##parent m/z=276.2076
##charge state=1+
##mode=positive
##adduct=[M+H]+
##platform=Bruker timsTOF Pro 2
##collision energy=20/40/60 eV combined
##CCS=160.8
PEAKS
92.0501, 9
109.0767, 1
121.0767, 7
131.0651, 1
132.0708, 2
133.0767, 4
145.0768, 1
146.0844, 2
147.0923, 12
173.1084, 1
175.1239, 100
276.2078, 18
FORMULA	C16H25N3O
SMILES	Cc1cccc(N2CCCC2CN2CCCC2CO)n1
